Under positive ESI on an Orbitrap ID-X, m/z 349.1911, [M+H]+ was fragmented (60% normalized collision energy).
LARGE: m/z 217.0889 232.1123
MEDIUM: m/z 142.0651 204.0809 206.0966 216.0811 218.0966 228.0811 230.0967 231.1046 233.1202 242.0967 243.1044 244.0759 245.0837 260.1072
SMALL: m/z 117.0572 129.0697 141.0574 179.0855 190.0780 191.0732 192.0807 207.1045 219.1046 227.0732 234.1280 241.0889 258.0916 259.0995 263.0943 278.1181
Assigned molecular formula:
C22H24N2O2
Which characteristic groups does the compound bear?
carboxylic acid, tertiary amine, benzene ring, pyridine, pyrrolidine
What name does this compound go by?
Acrivastine
SMILES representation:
Cc1ccc(C(=CCN2CCCC2)c2cccc(C=CC(=O)O)n2)cc1
